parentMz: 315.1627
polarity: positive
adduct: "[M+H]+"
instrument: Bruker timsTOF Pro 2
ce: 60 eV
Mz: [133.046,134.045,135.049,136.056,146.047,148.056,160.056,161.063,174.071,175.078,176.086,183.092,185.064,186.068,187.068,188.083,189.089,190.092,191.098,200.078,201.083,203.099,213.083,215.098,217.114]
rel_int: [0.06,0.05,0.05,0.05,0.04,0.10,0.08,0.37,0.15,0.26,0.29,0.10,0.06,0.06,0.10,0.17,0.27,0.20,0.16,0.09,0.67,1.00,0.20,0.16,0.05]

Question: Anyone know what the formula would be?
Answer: C17H19FN4O
Question: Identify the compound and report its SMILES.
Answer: Cc1nc2ccc(F)cc2c(N2CCN3C(=O)NCC3C2)c1C
